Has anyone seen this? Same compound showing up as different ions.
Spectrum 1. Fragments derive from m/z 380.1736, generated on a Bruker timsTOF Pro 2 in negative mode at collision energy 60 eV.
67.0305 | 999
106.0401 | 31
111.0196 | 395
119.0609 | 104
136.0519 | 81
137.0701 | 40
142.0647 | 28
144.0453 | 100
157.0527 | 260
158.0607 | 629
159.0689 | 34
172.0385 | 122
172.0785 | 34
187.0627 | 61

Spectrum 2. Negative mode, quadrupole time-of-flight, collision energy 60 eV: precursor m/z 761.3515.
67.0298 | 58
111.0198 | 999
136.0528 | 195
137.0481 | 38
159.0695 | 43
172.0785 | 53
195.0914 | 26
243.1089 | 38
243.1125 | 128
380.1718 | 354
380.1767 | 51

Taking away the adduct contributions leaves 381.1809 from 380.1736 as [M-H]-; 381.1794 from 761.3515 as [2M-H]-.
Anyone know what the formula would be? C20H23N5O3. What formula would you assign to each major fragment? from the [2M-H]- precursor, 380.1718 C20H22N5O3-; 136.0528 C6H6N3O-; 67.0298 C3H3N2-. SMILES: COc1cccc(-n2nc(C)c(C3COCCN3C(=O)c3cc[nH]n3)c2C)c1.
